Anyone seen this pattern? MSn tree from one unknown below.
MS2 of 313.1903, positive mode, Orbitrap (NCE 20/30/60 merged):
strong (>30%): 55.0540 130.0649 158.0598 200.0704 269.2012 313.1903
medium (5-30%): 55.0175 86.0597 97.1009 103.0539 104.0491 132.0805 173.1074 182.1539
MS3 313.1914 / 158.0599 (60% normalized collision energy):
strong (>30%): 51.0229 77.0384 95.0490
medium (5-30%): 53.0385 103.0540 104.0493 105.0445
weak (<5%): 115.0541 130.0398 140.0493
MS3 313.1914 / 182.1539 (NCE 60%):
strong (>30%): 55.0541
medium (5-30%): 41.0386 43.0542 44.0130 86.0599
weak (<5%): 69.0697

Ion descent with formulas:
C19H25N2O2+, minus C9H17NO gives C10H8NO+
By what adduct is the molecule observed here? [M+H]+
Proposed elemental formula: C19H24N2O2
What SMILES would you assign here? O=C(CCc1conc1-c1ccccc1)NCC1CCCCC1
Known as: N-(CYCLOHEXYLMETHYL)-3-(3-PHENYL-1,2-OXAZOL-4-YL)PROPANAMIDE
